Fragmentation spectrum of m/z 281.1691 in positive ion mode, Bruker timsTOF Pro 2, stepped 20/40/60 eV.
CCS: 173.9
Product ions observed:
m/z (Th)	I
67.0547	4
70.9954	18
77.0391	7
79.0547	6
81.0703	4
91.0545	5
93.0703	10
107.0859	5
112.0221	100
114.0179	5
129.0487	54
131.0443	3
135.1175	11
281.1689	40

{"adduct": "[M+H]+", "formula": "C15H24N2OS", "smiles": "Cc1nc(CNC(=O)CCCC2CCCCC2)cs1"}
